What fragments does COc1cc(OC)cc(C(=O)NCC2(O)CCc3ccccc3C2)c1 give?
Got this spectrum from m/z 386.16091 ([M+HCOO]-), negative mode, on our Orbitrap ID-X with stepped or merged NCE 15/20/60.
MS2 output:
Strong (> 30 %): [44.99774	322.14508 [C20H20NO3-]	340.15546 [C20H22NO4-]]
Medium (5–30 %): [41.99820 [CNO-]	318.01801]
Weak (≤ 5 %): [137.06075 [C8H9O2-]	156.08173 [C11H10N-]	180.06636 [C9H10NO3-]	184.07640 [C12H10NO-]	386.16214]
